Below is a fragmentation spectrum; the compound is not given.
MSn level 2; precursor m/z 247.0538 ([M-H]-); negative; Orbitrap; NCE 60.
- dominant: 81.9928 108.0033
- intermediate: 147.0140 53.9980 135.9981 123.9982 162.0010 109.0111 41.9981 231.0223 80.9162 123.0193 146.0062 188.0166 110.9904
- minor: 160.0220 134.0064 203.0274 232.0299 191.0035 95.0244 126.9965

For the [M-H]- case the neutral comes to 247.0538 + 1.0073 = 248.0611 Da.
13 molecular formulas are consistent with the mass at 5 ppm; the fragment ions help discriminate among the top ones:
C7H13ClN6S -0.1 ppm, 20%
C9H10F2N2O4 +0.9 ppm, 43%
C5H15ClFN4O2P +2.3 ppm, 23%
C12H12N2O2S -3.5 ppm, 97%
C6H11F3N2O5 -3.7 ppm, 28%
Taking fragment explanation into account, C12H12N2O2S ranks highest (-3.5 ppm; RDBE 8).
The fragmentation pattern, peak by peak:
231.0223 C11H7N2O2S-, loss of CH4
135.9981 C7H4OS-, loss of C5H7N2O
123.0193 C5H3N2O2-, loss of C7H8S
109.0111 C6H5S-, loss of C6H6N2O2
108.0033 C6H4S-, loss of C6H7N2O2
41.9981 CNO-, loss of C11H11NOS; cyanate
Structure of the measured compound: Enoximone, C12H12N2O2S, CSc1ccc(C(=O)c2[nH]c(=O)[nH]c2C)cc1.
Likely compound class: Organooxygen compounds / Carbonyl compounds
